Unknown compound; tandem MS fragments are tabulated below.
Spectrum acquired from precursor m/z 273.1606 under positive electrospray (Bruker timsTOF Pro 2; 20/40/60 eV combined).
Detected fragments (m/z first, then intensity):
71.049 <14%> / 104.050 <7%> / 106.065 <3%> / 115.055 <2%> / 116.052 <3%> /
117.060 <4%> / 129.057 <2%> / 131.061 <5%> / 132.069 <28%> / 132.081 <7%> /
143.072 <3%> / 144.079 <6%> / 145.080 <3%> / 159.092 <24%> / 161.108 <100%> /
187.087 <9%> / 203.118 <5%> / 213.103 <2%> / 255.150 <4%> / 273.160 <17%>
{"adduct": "[M+H]+", "formula": "C16H20N2O2", "smiles": "CCn1ccc2cc(NC(=O)CC3CCCO3)ccc21"}
